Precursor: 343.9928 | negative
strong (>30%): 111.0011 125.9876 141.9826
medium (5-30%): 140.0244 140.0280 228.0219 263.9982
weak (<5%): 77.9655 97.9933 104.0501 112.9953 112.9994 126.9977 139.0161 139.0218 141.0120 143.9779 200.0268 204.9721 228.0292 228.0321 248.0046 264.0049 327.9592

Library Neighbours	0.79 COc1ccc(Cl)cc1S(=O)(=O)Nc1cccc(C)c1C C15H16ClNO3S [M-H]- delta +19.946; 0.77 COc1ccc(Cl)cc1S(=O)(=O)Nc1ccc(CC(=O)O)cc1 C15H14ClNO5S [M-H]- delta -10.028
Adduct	[M-H]-
Neutral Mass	344.9993
Formula	C14H13Cl2NO3S
Fragments	140.0280 C7H7ClN-; 111.0011 C6H4Cl-
Smiles	COc1ccc(Cl)cc1S(=O)(=O)Nc1cccc(Cl)c1C
Name	5-chloro-N-(3-chloro-2-methylphenyl)-2-methoxybenzene-1-sulfonamide
Instrument	Bruker timsTOF Pro 2
Collision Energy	60 eV
Ccs	170.7
